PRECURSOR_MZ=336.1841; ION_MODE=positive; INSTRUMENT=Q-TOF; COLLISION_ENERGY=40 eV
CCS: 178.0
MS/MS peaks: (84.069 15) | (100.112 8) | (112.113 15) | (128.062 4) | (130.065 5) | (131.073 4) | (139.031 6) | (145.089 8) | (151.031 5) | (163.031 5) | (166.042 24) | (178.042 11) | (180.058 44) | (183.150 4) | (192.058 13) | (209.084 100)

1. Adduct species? [M+H]+
2. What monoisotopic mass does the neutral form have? 335.1764
3. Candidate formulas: C13H23F2N5O3 (-0.2 ppm), C18H26ClN3O (+1.1 ppm), C19H21N5O (+6.6 ppm), C11H22F5N5O (+7.1 ppm); 27 CHNOPSFCl formulas within 10 ppm
4. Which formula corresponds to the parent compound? C18H26ClN3O
5. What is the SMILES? CC1CCN(C(=O)CN2CCNCC2c2cccc(Cl)c2)CC1
6. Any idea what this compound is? 2-[2-(3-chlorophenyl)piperazin-1-yl]-1-(4-methylpiperidin-1-yl)ethan-1-one
